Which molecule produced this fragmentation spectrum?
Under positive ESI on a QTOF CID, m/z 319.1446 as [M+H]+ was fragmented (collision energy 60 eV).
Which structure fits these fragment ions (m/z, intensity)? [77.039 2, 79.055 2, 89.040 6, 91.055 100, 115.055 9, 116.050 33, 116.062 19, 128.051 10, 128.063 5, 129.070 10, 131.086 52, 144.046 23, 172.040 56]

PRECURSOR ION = C20H19N2O2+
DIAGNOSTIC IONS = 91.055 = benzyl/tropylium, 77.039 = phenyl
FORMULA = C20H18N2O2
RDBE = 13
GROUPS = amide; benzene ring; pyridine
SMILES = c12ccccc1CC(C)C2NC(=O)c1c[nH]c2ccccc2c1=O
